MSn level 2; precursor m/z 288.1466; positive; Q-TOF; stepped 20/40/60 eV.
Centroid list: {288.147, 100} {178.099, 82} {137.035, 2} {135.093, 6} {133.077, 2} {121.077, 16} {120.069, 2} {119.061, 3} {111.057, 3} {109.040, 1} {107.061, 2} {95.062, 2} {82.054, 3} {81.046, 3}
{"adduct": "[M+H]+", "fragments": "178.099 C9H12N3O+, 135.093 C8H11N2+, 121.077 C7H9N2+, 111.057 C5H7N2O+, 82.054 C4H6N2+, 81.046 C4H5N2+", "formula": "C14H17N5O2", "rdbe": "9", "smiles": "COc1ccc(C(=O)NCC2CCc3nccn3C2)nn1"}
